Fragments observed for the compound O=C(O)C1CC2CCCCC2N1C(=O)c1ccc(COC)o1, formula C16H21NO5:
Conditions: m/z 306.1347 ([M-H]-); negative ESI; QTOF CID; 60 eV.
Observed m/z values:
30-100%: 111.044
5-30%: 79.018,80.026,95.013,96.022,107.037,110.037,124.017
0-5%: 108.020,120.044,123.008,134.061
Collision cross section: 193.2
